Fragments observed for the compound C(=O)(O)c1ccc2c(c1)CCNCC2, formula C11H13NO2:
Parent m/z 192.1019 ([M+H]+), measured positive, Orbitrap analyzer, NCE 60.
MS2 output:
strong (>30%): 91.0539 [C7H7+] 115.0539 [C9H7+] 117.0695 [C9H9+]
medium (5-30%): 103.0539 [C8H7+] 116.0617 [C9H8+] 128.0617 [C10H8+] 129.0696 [C10H9+] 145.0645 [C10H9O+]
